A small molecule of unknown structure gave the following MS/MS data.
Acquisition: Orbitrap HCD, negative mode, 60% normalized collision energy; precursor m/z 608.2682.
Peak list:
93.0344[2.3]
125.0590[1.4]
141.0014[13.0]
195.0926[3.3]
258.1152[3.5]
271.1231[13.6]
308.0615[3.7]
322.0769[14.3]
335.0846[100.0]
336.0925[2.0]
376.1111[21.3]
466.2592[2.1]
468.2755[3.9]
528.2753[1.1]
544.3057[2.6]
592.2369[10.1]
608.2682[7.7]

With [M-H]- as the ion type, we get M = 608.2682 + 1.0073 = 609.2755.
Candidate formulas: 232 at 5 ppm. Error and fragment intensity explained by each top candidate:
C28H41F5N3O4P 0.0 ppm, 97%
C26H38F2N9O4P +0.4 ppm, 97%
C28H42ClFN7O3P -0.7 ppm, 99%
C35H39N5O3S -3.1 ppm, 100%
The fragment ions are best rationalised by C35H39N5O3S (delta -3.1 ppm, RDBE 19).
Top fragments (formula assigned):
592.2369 C34H34N5O3S-, loss of CH4
468.2755 C29H34N5O-, loss of C6H4O2S
335.0846 C19H15N2O2S-, loss of C16H23N3O
195.0926 C13H11N2-, loss of C22H27N3O3S
141.0014 C6H5O2S-, loss of C29H33N5O
Match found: C35H39N5O3S / CCn1c(CCCc2ccc(-c3ccc(NS(=O)(=O)c4ccccc4)cn3)cc2)nn(Cc2ccc(C(C)(C)C)cc2)c1=O
